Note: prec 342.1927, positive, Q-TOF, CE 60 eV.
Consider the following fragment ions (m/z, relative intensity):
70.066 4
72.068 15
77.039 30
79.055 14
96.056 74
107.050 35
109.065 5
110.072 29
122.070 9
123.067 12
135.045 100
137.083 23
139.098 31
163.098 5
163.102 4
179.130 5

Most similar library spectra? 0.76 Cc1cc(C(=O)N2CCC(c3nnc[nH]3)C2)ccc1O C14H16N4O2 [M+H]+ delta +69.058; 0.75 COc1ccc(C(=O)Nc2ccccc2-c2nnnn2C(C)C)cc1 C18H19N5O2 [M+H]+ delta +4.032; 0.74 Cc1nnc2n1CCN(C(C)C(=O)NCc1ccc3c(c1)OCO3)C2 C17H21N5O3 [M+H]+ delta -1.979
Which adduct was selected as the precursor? [M+H]+
What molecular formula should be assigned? C18H23N5O2
Major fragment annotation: 139.098 C6H11N4+, 137.083 C6H9N4+, 135.045 C8H7O2+, 110.072 C5H8N3+, 107.050 C7H7O+, 96.056 C4H6N3+, 79.055 C6H7+, 77.039 C6H5+
Report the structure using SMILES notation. Cc1ccc(C(=O)N2CCC(N(C)Cc3nccc(N)n3)C2)c(O)c1
